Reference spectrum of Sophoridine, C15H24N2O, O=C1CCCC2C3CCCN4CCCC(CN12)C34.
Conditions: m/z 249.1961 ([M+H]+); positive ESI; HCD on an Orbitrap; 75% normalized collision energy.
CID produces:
- Tall: 249.196 [C15H25N2O+], 70.065 [C4H8N+], 84.081 [C5H10N+], 152.143 [C10H18N+], 150.128 [C10H16N+], 96.081 [C6H10N+], 120.081 [C8H10N+], 67.054 [C5H7+]
